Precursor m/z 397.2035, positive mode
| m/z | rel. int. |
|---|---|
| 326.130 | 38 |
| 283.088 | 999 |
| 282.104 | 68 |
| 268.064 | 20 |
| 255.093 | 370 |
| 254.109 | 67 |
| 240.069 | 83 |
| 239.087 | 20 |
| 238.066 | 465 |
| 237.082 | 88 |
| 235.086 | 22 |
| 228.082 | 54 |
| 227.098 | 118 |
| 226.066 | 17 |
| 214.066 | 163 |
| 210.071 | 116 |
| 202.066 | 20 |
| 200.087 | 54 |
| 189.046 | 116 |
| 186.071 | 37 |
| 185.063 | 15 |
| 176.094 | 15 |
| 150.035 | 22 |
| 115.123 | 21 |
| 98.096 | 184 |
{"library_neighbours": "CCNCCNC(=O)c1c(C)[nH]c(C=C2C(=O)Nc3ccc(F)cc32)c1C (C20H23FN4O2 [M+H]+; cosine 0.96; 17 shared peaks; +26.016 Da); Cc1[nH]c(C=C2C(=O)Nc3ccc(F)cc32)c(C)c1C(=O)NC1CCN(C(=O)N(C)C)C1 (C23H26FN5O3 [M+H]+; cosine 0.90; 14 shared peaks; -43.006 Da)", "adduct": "[M+H]+", "formula": "C22H25FN4O2", "rdbe": "12", "name": "Toceranib", "smiles": "c1(C(=O)NCCN2CCCC2)c(C)[nH]c(C=C2C(=O)Nc3ccc(F)cc32)c1C", "instrument": "Orbitrap ID-X", "collision_energy": "NCE 60%"}
